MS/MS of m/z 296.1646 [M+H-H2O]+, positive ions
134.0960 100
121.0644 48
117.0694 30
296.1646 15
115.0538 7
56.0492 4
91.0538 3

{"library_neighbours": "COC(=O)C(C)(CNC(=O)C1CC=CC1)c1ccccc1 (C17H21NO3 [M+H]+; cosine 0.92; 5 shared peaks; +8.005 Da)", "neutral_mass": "313.1678", "formula": "C19H23NO3", "fragments": "134.0960 C9H12N+, 121.0644 C8H9O+, 117.0694 C9H9+, 115.0538 C9H7+, 56.0492 C3H6N+", "smiles": "COc1ccc(CCC(=O)NCC(C)(O)c2ccccc2)cc1", "instrument": "Orbitrap ID-X", "collision_energy": "merged NCE 20/30/60"}
